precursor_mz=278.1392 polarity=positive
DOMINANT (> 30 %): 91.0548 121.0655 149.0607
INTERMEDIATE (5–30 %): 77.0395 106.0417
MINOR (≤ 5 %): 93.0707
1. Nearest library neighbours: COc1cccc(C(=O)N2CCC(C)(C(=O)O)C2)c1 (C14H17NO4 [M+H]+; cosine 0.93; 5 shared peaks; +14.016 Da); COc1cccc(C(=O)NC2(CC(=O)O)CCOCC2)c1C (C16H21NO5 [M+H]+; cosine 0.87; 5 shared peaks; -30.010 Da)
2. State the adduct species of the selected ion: [M+H]+
3. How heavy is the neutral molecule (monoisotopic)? 277.1314
4. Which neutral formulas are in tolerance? C8H19N7O2S (-0.6 ppm), C15H19NO4 (+1.9 ppm), C8H16F5N5 (-2.4 ppm), C13H21F2NOS (+2.6 ppm), C9H20N5O3P (+5.6 ppm); 15 CHNOPSFCl formulas within 10 ppm
5. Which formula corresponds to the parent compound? C15H19NO4
6. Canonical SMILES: COc1cc(C(=O)N2CCC(C)(C(=O)O)C2)ccc1C
7. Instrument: Bruker timsTOF Pro 2
8. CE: 40 eV
9. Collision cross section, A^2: 164.2
